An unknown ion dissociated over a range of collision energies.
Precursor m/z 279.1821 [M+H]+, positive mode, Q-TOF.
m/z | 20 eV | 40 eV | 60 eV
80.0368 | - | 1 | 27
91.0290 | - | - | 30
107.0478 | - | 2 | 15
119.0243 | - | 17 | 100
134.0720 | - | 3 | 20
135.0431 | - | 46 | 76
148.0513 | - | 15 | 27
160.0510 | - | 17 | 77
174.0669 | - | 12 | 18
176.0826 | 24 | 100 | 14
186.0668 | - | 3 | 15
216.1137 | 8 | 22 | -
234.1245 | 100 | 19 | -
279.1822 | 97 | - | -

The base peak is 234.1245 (C12H16N3O2+) when the collision energy is low and 119.0243 (C6H3N2O+) when it is high.
Assign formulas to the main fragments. 234.1245 C12H16N3O2+; 216.1137 C12H14N3O+; 186.0668 C10H8N3O+; 176.0826 C9H10N3O+; 174.0669 C9H8N3O+; 160.0510 C8H6N3O+; 148.0513 C7H6N3O+; 134.0720 C7H8N3+
Which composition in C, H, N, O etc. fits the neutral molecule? C14H22N4O2
Deduced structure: CCNC(=O)Nc1ccc(N2CC(C)OC(C)C2)nc1
